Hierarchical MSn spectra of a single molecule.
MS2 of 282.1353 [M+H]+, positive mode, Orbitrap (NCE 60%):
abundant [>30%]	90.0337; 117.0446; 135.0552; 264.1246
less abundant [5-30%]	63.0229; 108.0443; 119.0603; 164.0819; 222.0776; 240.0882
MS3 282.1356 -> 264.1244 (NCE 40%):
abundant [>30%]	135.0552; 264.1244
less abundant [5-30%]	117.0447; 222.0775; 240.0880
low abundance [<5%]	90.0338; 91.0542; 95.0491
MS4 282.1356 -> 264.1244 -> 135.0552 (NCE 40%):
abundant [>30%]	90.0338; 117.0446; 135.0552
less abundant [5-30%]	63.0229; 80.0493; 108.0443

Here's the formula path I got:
C15H16N5O+ -(H2O)-> C15H14N5+
1. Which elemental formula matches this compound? C15H15N5O
2. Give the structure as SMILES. Cc1nc(C(=O)Nc2cc3n(n2)CCCC3)ccc1C#N
